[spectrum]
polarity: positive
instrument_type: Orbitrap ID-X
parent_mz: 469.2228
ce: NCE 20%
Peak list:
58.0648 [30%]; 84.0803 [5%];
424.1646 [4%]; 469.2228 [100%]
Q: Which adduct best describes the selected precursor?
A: [M+H]+
Q: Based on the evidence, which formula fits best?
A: C28H28N4O3
Q: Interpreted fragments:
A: 424.1646 C26H22N3O3+; 58.0648 C3H8N+
Q: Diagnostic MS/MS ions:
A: 58.0648 = dimethyliminium
Q: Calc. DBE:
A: 17
Q: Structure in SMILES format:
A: CN(C)CC1CCn2cc(c3ccccc32)C2=C(C(=O)NC2=O)c2cn(c3ccccc23)CCO1
Q: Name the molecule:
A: Ruboxistaurin
